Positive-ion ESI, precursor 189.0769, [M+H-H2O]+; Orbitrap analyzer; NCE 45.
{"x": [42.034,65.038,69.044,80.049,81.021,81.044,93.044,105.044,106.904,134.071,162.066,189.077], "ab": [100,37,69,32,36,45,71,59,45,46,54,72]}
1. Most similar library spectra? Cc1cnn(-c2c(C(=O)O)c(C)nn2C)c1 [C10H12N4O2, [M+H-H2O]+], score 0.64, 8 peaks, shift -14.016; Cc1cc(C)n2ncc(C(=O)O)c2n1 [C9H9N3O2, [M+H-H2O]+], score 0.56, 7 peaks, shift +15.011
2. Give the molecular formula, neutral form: C9H10N4O2
3. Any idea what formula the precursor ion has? C9H9N4O+
4. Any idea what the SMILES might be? Cc1nn(C)c(-n2cccn2)c1C(=O)O
